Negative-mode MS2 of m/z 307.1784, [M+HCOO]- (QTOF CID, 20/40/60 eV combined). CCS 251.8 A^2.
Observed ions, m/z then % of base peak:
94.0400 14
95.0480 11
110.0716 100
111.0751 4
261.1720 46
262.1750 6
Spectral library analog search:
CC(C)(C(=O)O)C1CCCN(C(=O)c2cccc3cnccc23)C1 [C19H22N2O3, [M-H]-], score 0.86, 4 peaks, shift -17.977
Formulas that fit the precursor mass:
C12H27N2O2P (-3.1 ppm), C14H22N4O (+3.2 ppm), C13H27ClN2O (-3.8 ppm); 8 CHNOPSFCl formulas within 10 ppm
Identify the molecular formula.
C14H22N4O
Which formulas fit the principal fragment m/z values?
261.1720 C14H21N4O-; 110.0716 C5H8N3-; 94.0400 C4H4N3-
What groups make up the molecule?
amide
Give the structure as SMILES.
CC(C)c1nncn1CCNC(=O)C1CC1C1CC1
